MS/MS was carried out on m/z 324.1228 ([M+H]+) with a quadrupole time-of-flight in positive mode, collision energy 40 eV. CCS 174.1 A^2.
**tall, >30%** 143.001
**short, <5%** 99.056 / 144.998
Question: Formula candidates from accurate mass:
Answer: C14H18ClN5O2 (+1.9 ppm), C12H14FN7O3 (+4.0 ppm), C10H16F3N7S (+4.7 ppm); 51 CHNOPSFCl formulas within 10 ppm
Question: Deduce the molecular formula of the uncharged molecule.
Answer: C14H18ClN5O2
Question: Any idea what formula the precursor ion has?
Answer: C14H19ClN5O2+
Question: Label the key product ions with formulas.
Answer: 143.001 C5H4ClN2O+
Question: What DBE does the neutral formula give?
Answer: 8
Question: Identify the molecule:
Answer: 4-chloro-1-methyl-N-[(1S,2R)-2-[(1-methyl-1H-pyrazol-4-yl)oxy]cyclopentyl]-1H-pyrazole-3-carboxamide
Question: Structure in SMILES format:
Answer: Cn1cc(OC2CCCC2NC(=O)c2nn(C)cc2Cl)cn1
